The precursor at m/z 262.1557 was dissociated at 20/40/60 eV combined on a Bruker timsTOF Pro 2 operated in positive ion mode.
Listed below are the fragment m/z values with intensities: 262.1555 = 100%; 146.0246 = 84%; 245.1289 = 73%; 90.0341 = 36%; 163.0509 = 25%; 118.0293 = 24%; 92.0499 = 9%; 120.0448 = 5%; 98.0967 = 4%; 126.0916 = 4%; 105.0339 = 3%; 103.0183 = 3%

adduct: [M+H]+
formula: C14H19N3O2
fragments: 245.1289 C14H17N2O2+, 163.0509 C8H7N2O2+, 146.0246 C8H4NO2+, 118.0293 C7H4NO+, 90.0341 C6H4N+
neutral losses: H3N (ammonia) to 245.1289
diagnostic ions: 105.0339 = benzoyl
smiles: CC1CCCN(C(=O)c2cccc(NC(N)=O)c2)C1
